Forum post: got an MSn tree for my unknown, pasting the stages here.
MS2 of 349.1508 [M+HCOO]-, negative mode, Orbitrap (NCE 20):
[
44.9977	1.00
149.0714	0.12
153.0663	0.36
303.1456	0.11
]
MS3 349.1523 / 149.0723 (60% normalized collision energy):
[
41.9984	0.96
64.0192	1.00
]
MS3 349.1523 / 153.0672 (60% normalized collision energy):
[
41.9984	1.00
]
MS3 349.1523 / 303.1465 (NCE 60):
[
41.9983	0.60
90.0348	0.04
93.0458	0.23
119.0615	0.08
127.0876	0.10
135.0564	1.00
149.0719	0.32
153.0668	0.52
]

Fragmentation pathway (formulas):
C16H21N4O5-, minus C8H12N2O4 gives C8H9N2O-
C16H21N4O5-, minus C9H12N2O3 gives C7H9N2O2-
C16H21N4O5-, minus CH2O2 gives C15H19N4O3-
- Which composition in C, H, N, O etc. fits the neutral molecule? C15H20N4O3
- Propose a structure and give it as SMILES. NC(=O)C1CCCCN1C(=O)Cn1cnc2c(c1=O)CCC2
